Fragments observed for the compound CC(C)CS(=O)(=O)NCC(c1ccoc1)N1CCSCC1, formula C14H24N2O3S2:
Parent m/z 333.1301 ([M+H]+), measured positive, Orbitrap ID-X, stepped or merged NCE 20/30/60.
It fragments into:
HIGH (> 30 %): 80.0491 [C5H6N+] 109.0519 [C6H7NO+] 110.0597 [C6H8NO+] 230.0844 [C10H16NO3S+] 333.1301 [C14H25N2O3S2+] | MID (5–30 %): 57.0696 [C4H9+] 68.0491 [C4H6N+] 82.0647 [C5H8N+] 92.0491 [C6H6N+] 104.0526 [C4H10NS+] 108.0441 [C6H6NO+] 166.1225 [C10H16NO+]
